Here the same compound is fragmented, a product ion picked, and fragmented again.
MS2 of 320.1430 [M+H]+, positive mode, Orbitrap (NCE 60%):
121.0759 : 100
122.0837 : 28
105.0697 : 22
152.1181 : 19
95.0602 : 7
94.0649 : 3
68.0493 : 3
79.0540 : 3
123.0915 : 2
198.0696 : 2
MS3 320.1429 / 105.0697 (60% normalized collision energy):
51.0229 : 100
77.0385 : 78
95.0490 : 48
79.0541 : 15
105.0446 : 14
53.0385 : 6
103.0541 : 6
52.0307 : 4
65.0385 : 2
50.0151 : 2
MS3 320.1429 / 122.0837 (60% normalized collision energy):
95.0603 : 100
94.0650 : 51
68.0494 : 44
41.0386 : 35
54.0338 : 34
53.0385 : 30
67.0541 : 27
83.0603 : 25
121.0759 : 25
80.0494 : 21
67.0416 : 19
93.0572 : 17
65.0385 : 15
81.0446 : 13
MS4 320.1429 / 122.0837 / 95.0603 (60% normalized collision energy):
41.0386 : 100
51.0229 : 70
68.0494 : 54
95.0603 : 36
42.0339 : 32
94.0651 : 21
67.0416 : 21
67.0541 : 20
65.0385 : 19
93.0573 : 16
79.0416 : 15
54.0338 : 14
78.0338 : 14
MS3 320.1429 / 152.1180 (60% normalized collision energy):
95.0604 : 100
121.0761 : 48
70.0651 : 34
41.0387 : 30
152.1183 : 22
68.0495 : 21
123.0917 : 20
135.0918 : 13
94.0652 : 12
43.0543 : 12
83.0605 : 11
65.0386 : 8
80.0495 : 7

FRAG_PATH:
C16H22N3O2S+, minus C8H13N3O2S gives C8H9+
C16H22N3O2S+, minus C9H12NO2S gives C7H10N2+, minus C2H3 gives C5H7N2+
C16H22N3O2S+, minus C8H8O2S gives C8H14N3+
formula	C16H21N3O2S
smiles	Cc1cnn(CC2CN(S(=O)(=O)CCc3ccccc3)C2)c1
